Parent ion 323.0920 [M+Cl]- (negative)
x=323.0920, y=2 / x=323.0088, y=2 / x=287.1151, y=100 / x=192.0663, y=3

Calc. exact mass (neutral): 288.1222
Top-ranked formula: C14H16N4O3
Label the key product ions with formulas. 287.1151 C14H15N4O3-
Which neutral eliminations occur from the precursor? ClH (hydrogen chloride) to 287.1151
Please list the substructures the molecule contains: amide; benzene ring
Putative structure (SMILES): CC(NC(=O)C1Oc2ccccc2OC1C)c1ncn[nH]1
MS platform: Orbitrap ID-X
CE: NCE 15%
